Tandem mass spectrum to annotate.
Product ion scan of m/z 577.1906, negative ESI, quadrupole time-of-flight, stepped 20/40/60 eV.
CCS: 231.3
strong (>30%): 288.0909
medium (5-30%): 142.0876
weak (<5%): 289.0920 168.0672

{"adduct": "[2M-H]-", "fragments": "288.0909 C12H18NO5S-; 142.0876 C7H12NO2-", "formula": "C12H19NO5S", "smiles": "O=C(O)C(CNC(=O)C1CCCS1(=O)=O)CC1CC1"}
